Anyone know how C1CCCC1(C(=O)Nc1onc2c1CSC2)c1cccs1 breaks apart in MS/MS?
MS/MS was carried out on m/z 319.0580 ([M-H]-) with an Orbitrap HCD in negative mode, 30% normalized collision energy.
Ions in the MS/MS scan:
S (>30%): 273.0702 [C14H13N2O2S-]
M (5-30%): 41.9982 [CNO-],52.0189 [C3H2N-],71.9910,122.0119 [C5H2N2O2-],319.0584 [C15H15N2O2S2-]
W (<5%): 245.0752 [C13H13N2OS-]
